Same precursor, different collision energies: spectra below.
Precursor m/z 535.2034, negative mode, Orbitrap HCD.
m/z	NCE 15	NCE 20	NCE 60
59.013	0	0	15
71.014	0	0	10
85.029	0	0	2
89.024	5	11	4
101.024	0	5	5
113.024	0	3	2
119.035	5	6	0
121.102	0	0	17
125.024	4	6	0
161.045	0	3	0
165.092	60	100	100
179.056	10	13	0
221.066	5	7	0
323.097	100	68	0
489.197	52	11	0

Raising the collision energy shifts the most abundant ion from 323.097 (C12H19O10-) to 165.092 (C10H13O2-).
How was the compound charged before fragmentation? [M+HCOO]-. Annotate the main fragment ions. 489.197 C22H33O12-; 323.097 C12H19O10-; 179.056 C6H11O6-; 165.092 C10H13O2-; 121.102 C9H13-; 89.024 C3H5O3-; 71.014 C3H3O2-; 59.013 C2H3O2-. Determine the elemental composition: C22H34O12. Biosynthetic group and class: Terpenoids; Monoterpenoids; Secoiridoid monoterpenoids. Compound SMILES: CC1=C(C(=O)OC2OC(COC3OC(CO)C(O)C(O)C3O)C(O)C(O)C2O)C(C)(C)CC=C1. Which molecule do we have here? jasminoside R.
